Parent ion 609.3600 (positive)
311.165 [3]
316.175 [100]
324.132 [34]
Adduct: [2M+Na]+
Neutral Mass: 293.1852
Formula: C14H23N5O2
Fragments: 316.175 C14H23N5NaO2+
Instrument: Bruker timsTOF Pro 2
Collision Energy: 20 eV
Ccs: 246.0
